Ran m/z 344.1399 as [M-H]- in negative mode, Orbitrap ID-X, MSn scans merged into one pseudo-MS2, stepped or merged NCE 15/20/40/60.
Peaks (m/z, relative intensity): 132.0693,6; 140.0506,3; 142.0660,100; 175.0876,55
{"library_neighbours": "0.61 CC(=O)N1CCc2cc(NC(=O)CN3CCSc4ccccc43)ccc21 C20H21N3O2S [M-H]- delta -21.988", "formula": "C21H19N3O2", "smiles": "CC(=O)N1CCc2cc(NC(=O)Nc3cccc4ccccc34)ccc21"}
